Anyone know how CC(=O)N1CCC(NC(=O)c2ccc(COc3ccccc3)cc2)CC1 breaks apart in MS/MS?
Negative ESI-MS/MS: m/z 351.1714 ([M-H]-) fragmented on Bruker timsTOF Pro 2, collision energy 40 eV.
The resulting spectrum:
| m/e | RelativeIntensity | Ion |
| ---: | ---: | ---: |
| 90.0477 | 30 | C7H6- |
| 93.0355 | 123 | C6H5O- |
| 125.0723 | 30 | C6H9N2O- |
| 134.0606 | 45 | C8H8NO- |
| 215.1173 | 23 | C13H15N2O- |
| 216.1269 | 999 | C13H16N2O- |
| 258.1377 | 237 | C15H18N2O2- |
| 309.1609 | 80 | C19H21N2O2- |
CCS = 200.7
